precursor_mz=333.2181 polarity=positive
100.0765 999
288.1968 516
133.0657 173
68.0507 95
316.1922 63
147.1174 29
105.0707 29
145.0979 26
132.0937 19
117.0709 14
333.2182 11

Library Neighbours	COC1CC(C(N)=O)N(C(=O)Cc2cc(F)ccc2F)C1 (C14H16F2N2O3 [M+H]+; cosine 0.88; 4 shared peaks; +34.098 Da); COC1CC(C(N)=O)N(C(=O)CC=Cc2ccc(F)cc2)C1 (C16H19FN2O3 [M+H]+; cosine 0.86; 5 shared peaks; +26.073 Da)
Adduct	[M+H]+
Formula	C19H28N2O3
Groups	amide; methoxy; benzene ring; pyrrolidine
Smiles	COC1CC(C(N)=O)N(C(=O)CCc2ccc(C(C)(C)C)cc2)C1
Name	(2S,4S)-1-[3-(4-tert-butylphenyl)propanoyl]-4-methoxypyrrolidine-2-carboxamide
Instrument	Bruker timsTOF Pro 2
Collision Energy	stepped 20/40/60 eV
Ccs	177.9
